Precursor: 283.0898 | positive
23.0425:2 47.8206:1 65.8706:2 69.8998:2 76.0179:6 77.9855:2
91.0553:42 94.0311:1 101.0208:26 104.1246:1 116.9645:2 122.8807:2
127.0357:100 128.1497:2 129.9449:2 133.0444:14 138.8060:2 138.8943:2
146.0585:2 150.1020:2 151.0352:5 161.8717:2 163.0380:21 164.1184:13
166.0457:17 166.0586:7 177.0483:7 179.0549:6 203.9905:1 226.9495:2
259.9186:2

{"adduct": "[M+H-NH3]+", "neutral_mass": "299.1081", "formula": "C13H15F2N3O3", "smiles": "N(CC(=O)NC(N)=O)C1CCOC1c1ccc(F)c(F)c1", "instrument": "Bruker timsTOF Pro 2", "collision_energy": "60 eV"}
